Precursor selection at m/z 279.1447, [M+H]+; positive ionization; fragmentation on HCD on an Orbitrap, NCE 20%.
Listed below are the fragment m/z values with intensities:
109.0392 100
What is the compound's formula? C13H18N4O3. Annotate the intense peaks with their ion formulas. 109.0392 C5H5N2O+. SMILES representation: CCCN(C(=O)c1cnn(C)c1)C1CC(=O)N(C)C1=O.
